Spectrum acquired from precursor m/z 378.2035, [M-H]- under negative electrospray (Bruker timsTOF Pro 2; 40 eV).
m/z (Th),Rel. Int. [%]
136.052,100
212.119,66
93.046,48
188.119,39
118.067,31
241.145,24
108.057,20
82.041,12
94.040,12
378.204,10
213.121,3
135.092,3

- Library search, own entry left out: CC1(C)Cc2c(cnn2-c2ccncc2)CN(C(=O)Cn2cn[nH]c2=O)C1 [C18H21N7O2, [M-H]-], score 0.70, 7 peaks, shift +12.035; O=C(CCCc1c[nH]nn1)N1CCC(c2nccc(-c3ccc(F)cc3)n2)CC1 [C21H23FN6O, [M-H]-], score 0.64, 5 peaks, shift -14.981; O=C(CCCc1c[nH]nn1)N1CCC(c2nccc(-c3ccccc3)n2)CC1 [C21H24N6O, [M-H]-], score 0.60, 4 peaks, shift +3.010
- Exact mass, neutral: 379.2121
- What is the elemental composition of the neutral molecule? C20H25N7O
- SMILES: CC1(C)Cc2c(cnn2-c2ccccn2)CN(C(=O)CCCc2c[nH]nn2)C1
